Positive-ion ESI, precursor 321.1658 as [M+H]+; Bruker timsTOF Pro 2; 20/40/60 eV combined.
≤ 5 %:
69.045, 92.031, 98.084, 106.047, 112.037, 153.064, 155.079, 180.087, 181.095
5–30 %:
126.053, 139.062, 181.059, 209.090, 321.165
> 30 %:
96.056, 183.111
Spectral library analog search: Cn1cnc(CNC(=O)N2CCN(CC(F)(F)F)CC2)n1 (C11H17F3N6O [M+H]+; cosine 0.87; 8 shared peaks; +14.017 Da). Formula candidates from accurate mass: C14H28N2O2S2 (-2.2 ppm), C12H19F3N6O (+4.0 ppm), C22H24S (-4.2 ppm); 32 CHNOPSFCl formulas within 10 ppm. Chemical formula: C12H19F3N6O. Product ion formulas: 209.090 C8H12F3N2O+; 183.111 C7H14F3N2+; 181.059 C6H8F3N2O+; 139.062 C5H7N4O+; 126.053 C4H7F3N+. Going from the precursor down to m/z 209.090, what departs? C4H8N4. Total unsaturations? 5. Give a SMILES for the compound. Cn1cnc(CNC(=O)N2CCCN(CC(F)(F)F)CC2)n1.
